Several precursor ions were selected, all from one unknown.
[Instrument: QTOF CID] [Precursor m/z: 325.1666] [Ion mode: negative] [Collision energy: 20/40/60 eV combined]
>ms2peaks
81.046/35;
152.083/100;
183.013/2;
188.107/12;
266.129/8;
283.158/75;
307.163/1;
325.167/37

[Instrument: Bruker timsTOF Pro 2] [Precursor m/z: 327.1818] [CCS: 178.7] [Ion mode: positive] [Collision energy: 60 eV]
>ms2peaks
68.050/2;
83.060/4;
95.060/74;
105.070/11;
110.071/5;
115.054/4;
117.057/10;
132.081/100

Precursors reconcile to 326.1739 from 325.1666 as [M-H]-, 326.1745 from 327.1818 as [M+H]+.
Formula	C18H22N4O2
Fragments	from the [M-H]- precursor, 283.158 C16H19N4O-, 266.129 C16H16N3O-, 188.107 C12H14NO-, 152.083 C7H10N3O-, 81.046 C4H5N2-
Smiles	CC(=O)N1CCc2ccccc2C1CC(=O)NCc1cncn1C
